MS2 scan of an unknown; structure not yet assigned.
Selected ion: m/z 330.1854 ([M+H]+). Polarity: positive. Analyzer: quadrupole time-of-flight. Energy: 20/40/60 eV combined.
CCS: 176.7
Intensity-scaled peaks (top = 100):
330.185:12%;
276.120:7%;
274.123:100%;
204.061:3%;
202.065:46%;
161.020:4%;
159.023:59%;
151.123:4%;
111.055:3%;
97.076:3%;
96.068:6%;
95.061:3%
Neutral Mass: 329.1773
Formula: C15H27N3O3S
Groups: sulfonamide; morpholine; pyrazole
Smiles: Cc1c(S(=O)(=O)N2CCOCC2(C)C)c(C)nn1C(C)(C)C
